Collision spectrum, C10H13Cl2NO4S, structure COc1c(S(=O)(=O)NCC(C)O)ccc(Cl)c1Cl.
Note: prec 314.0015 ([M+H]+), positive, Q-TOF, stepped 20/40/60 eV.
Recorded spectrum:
> 111.000 : 100 "C6H4Cl+"
> 238.932 : 88 "C7H5Cl2O3S+"
> 190.967 : 72
> 267.960 : 39 "C8H8Cl2NO3S+"
> 159.948 : 27
> 75.023 : 26
> 112.979 : 18
> 295.995 : 17 "C10H12Cl2NO3S+"
> 159.953 : 16
> 240.934 : 16
> 84.985 : 14
> 140.976 : 14
> 112.009 : 12
